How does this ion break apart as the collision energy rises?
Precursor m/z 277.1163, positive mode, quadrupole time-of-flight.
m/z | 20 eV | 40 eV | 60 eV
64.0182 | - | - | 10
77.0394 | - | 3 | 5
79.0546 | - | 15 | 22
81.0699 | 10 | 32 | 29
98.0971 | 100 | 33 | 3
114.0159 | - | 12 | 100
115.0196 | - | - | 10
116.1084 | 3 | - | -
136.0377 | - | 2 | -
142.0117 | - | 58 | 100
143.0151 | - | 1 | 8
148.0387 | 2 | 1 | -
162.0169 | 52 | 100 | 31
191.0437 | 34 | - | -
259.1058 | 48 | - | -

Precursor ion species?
[M+H]+
Main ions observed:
259.1058 C12H14F3N2O+, 191.0437 C7H6F3N2O+, 162.0169 C6H3F3NO+, 98.0971 C6H12N+, 81.0699 C6H9+, 79.0546 C6H7+
What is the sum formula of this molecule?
C12H15F3N2O2
Propose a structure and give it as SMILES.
O=C(NCC1CCCC1O)c1ccc(C(F)(F)F)[nH]1
